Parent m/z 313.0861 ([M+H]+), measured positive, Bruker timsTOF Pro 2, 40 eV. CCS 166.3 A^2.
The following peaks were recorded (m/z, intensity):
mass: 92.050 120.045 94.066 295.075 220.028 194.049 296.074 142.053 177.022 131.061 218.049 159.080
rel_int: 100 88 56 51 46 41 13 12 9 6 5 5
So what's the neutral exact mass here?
312.0778
Q: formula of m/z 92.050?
C6H6N+
What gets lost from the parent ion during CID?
H2O (water) to 295.075
Formula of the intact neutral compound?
C16H13ClN4O
Compound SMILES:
Cc1ncccc1C(=O)Nc1ccn(-c2ccccc2Cl)n1
